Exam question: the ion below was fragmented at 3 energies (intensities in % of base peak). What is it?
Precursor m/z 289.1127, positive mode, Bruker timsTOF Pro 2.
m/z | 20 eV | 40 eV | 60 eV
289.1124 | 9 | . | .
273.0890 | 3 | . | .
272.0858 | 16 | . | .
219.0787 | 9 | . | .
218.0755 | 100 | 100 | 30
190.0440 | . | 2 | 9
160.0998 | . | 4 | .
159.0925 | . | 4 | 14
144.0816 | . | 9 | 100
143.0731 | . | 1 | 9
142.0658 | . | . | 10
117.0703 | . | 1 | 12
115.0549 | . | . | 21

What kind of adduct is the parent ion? [M+H]+. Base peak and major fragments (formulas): 272.0858 C14H14N3OS+; 218.0755 C11H12N3S+; 117.0703 C9H9+; 115.0549 C9H7+. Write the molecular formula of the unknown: C14H16N4OS. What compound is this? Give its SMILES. NC(=O)CCSc1n[nH]c(-c2ccc3c(c2)CCC3)n1. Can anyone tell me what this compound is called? 3-{[5-(2,3-dihydro-1H-inden-5-yl)-1H-1,2,4-triazol-3-yl]sulfanyl}propanamide.
